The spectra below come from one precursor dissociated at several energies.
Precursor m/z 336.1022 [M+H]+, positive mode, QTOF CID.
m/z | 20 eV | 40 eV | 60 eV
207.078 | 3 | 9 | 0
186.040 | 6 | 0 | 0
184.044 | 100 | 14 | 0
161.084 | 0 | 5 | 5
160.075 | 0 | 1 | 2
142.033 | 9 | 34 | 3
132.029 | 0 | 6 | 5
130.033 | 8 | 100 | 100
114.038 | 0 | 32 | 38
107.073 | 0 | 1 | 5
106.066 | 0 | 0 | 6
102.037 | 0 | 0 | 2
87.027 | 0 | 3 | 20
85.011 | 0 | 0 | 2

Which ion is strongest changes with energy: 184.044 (C8H10NO2S+) at the low end, 130.033 (C5H8NOS+) at the high end.
Fragments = 184.044 C8H10NO2S+, 142.033 C6H8NOS+, 130.033 C5H8NOS+, 114.038 C5H8NS+
Formula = C15H17N3O4S
Smiles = [N+](=O)([O-])c1cccc(N(C)C(=O)CCn2c(C)c(C)sc2=O)c1
